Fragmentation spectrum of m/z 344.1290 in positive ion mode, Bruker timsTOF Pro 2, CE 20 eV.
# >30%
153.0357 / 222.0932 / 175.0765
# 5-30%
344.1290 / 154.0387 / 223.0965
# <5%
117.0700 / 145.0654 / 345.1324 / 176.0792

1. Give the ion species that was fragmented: [M+H]+
2. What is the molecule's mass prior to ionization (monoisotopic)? 343.1220
3. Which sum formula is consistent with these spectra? C19H18FNO4
4. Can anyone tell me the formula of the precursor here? C19H19FNO4+
5. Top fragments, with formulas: 222.0932 C12H13FNO2+; 153.0357 C8H6FO2+; 117.0700 C9H9+
6. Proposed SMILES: O=C(c1ccc(CO)c(F)c1)N1CCCC1c1ccc2c(c1)OCO2
